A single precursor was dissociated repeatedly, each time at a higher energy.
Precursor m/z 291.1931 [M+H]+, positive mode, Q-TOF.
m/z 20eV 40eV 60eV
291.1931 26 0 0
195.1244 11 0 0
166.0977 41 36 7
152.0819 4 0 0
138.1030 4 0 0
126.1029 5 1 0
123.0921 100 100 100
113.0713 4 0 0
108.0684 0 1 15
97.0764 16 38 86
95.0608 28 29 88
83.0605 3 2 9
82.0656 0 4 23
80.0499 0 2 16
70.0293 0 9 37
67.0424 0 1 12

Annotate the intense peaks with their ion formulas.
195.1244 C9H15N4O+; 166.0977 C8H12N3O+; 123.0921 C7H11N2+; 108.0684 C6H8N2+; 97.0764 C5H9N2+; 95.0608 C5H7N2+; 80.0499 C5H6N+; 70.0293 C3H4NO+
So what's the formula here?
C14H22N6O
What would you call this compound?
1-[1-(1,3-dimethyl-1H-pyrazol-4-yl)ethyl]-3-methyl-3-[(1-methyl-1H-pyrazol-4-yl)methyl]urea
Proposed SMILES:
Cc1nn(C)cc1C(C)NC(=O)N(C)Cc1cnn(C)c1
